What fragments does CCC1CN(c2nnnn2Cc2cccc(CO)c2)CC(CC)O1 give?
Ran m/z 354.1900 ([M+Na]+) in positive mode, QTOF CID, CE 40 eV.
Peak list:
121.066 999 C8H9O+
158.059 52
184.060 79 C7H7N5Na+
187.124 39
205.122 39
